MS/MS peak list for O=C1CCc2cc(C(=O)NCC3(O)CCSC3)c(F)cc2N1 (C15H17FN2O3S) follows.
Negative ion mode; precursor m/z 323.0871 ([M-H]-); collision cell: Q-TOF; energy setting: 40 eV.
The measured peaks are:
data:
  323.0881: 729  # C15H16FN2O3S-
  305.0765: 66  # C15H14FN2O2S-
  221.0729: 57  # C11H10FN2O2-
  203.0634: 309  # C11H8FN2O-
  201.0662: 31  # C11H9N2O2-
  189.0471: 112  # C10H6FN2O-
  177.0594: 27
  173.0717: 38  # C10H9N2O-
  164.0520: 1000  # C9H7FNO-
  163.0441: 78
  162.0368: 138  # C9H5FNO-
  146.0401: 23  # C9H5FN-
  144.0452: 26  # C9H6NO-
